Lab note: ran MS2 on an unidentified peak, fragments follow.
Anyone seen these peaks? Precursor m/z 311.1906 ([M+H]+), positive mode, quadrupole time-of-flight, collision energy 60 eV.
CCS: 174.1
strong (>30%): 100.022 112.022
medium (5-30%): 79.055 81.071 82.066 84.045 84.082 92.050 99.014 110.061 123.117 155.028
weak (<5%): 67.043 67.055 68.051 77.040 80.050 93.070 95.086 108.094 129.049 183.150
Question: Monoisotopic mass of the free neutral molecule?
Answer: 310.1827
Question: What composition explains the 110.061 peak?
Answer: C6H8NO+
Question: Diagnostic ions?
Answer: 84.082 = tetrahydropyridinium (piperidine type)
Question: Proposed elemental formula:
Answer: C15H26N4OS
Question: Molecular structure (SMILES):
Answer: CC1(C)CC(NC(=O)NCCc2nccs2)CC(C)(C)N1
